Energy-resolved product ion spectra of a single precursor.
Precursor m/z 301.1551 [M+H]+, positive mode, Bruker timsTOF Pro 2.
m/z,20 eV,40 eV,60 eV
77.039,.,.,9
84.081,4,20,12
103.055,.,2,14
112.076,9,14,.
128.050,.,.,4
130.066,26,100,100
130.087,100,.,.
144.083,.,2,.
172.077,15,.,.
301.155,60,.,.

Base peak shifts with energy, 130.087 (C6H12NO2+) first, then 130.066 (C9H8N+) at the top of the ramp.
1. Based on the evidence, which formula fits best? C17H20N2O3
2. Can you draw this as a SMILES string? CC1(C(=O)O)CCN(C(=O)CCc2ccc3[nH]ccc3c2)C1
